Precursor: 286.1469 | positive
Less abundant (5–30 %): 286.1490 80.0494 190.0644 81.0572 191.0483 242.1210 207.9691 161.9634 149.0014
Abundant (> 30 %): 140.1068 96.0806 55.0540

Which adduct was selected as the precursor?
[M+H-H2O]+
Mass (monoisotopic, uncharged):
303.1504
Formulas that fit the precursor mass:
C14H25NO4S (-0.8 ppm), C12H19F2N5O2 (-1.6 ppm), C15H18FN5O (+2.1 ppm), C13H23FN3O2P (-3.3 ppm); 9 CHNOPSFCl formulas within 5 ppm
From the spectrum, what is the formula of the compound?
C14H25NO4S
Enter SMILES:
C1(CCC(=O)O)CCCN(S(=O)(=O)CCC2CCC2)C1
Instrument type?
Orbitrap ID-X, MSn scans merged into one pseudo-MS2
Collision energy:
NCE 20/30/40/60 merged
